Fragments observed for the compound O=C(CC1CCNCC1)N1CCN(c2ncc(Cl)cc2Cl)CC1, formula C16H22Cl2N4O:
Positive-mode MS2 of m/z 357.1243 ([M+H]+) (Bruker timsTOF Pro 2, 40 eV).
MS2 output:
dominant: [126.092, 82.066, 188.999, 232.041]
intermediate: [340.099, 83.050]
minor: [215.014, 216.010, 258.019, 80.050, 98.097]
CCS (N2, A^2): 190.0
